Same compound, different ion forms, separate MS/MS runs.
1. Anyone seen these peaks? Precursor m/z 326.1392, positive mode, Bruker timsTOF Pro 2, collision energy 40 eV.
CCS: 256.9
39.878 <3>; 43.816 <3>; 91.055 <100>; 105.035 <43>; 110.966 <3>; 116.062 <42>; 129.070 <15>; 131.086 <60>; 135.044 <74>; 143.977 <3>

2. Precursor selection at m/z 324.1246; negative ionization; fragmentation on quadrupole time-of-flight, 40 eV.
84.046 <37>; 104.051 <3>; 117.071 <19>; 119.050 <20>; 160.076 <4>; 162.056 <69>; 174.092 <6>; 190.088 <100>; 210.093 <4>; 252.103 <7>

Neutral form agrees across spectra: 325.1319 from 326.1392 as [M+H]+; 325.1319 from 324.1246 as [M-H]-.
Q: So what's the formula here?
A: C19H19NO4
Q: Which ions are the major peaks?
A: from the [M+H]+ precursor, 135.044 C8H7O2+, 131.086 C10H11+, 116.062 C9H8+, 105.035 C7H5O+, 91.055 C7H7+
Q: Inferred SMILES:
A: O=C(O)c1ccc(CNC(=O)C2CCOC2c2ccccc2)cc1
